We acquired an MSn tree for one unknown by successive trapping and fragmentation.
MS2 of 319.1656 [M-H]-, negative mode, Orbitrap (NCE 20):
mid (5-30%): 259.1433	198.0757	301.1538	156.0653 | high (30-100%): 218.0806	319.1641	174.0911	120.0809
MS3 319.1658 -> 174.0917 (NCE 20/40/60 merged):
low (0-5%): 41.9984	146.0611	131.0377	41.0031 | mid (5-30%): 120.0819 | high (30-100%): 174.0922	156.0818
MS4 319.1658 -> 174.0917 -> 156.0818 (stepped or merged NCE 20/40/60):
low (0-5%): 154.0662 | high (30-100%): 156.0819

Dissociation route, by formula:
C17H23N2O4- -(C6H11NO3)-> C11H12NO- -(H2O)-> C11H10N-
{"formula": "C17H24N2O4", "smiles": "CCc1ccccc1NC(=O)CC(NCC1CCCO1)C(=O)O"}
